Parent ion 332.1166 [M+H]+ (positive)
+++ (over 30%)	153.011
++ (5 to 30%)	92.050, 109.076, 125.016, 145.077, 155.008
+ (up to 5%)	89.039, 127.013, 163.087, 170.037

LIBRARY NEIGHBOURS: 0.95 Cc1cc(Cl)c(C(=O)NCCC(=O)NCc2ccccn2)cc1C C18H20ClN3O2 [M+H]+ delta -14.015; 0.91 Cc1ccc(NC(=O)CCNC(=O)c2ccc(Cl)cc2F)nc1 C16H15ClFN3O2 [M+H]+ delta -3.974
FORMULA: C17H18ClN3O2
SMILES: Cc1cccc(C(=O)NCCC(=O)NCc2ccccn2)c1Cl
INSTRUMENT: Bruker timsTOF Pro 2
COLLISION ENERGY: 40 eV
CCS: 173.5
